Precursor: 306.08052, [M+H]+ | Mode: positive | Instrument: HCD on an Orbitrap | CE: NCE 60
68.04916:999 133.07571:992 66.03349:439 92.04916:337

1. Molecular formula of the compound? C15H13ClFN3O
2. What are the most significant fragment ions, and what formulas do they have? 133.07571 C8H9N2+, 92.04916 C6H6N+
3. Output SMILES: C1(c2nc(C)cc(C(=O)Nc3ccc(F)cc3Cl)n2)CC1
